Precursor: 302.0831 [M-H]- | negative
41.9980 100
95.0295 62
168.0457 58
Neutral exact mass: 303.0907. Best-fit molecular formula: C16H14FNO4. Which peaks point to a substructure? 41.9980 = cyanate. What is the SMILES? c1c(F)ccc(OC)c1C(=O)NCc1ccc(C(=O)O)cc1. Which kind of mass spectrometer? Orbitrap ID-X. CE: NCE 45.
